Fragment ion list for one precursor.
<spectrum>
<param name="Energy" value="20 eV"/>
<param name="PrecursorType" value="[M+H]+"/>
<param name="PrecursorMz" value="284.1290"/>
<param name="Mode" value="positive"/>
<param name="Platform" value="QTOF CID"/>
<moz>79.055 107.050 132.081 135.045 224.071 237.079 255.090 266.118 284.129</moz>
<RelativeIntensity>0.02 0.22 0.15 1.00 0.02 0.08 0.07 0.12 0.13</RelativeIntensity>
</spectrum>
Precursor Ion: C17H18NO3+
Fragments: 266.118 C17H16NO2+, 237.079 C15H11NO2+, 135.045 C8H7O2+, 132.081 C9H10N+, 107.050 C7H7O+
Formula: C17H17NO3
Rdbe: 10
Groups: amide; alcohol; benzene ring; furan
Smiles: O=C(c1ccoc1C1CC1)N1c2ccccc2CC1CO
